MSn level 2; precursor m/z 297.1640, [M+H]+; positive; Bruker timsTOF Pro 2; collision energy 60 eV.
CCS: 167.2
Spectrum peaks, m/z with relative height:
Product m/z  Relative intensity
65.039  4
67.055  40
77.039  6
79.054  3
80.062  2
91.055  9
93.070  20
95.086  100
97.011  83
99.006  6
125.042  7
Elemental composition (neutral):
C15H24N2O2S
Annotated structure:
CC(Cc1ccsc1)NC(=O)NC1CCCCC1CO
